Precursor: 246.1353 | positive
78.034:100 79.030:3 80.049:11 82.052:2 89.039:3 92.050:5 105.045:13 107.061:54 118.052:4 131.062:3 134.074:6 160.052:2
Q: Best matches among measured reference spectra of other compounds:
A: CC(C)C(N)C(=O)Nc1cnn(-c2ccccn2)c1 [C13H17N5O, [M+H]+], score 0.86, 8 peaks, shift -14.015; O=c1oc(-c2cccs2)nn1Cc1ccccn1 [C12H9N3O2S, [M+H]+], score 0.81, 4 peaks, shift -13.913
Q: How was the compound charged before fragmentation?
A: [M+H]+
Q: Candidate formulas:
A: C12H15N5O (+1.5 ppm), C11H19NO5 (+6.9 ppm), C6H17F2N5O3 (-7.8 ppm); 8 CHNOPSFCl formulas within 10 ppm
Q: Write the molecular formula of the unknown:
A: C12H15N5O
Q: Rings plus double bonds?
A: 8
Q: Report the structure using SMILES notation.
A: CCC(N)C(=O)Nc1cnn(-c2ccccn2)c1
Q: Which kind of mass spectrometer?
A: Bruker timsTOF Pro 2
Q: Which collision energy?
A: 60 eV
Q: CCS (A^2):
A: 158.1
